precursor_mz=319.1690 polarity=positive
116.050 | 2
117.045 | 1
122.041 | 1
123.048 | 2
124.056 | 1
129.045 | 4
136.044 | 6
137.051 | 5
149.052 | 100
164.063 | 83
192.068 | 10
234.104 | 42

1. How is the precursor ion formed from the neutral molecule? [M+NH4]+
2. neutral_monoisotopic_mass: 301.1348
3. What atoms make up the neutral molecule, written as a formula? C14H23NO4S
4. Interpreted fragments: 192.068 C7H14NO3S+, 149.052 C5H11NO2S+, 136.044 C4H10NO2S+
5. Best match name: rac-1-{[(2R,3aR,6aS)-hexahydrofuro[2,3-c]furan-2-yl]methanesulfonyl}-4,5-dimethyl-1,2,3,6-tetrahydropyridine
6. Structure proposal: CC1=C(C)CN(S(=O)(=O)CC2CC3COCC3O2)CC1
7. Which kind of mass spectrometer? Bruker timsTOF Pro 2
8. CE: 40 eV
9. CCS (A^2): 181.1
